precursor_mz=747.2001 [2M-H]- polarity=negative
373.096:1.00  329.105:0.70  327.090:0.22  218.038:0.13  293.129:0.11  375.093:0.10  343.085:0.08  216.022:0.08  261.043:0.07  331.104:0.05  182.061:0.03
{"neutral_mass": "374.1033", "formula": "C19H19ClN2O4", "fragments": "373.096 C19H18ClN2O4-, 343.085 C18H16ClN2O3-, 293.129 C18H17N2O2-, 261.043 C13H10ClN2O2-, 218.038 C12H9ClNO-, 216.022 C12H7ClNO-", "smiles": "Clc1ccccc1Cn1cc(C(=O)N2CCC(C)(C(=O)O)C2)ccc1=O", "instrument": "Bruker timsTOF Pro 2", "collision_energy": "60 eV", "ccs": "256.6"}
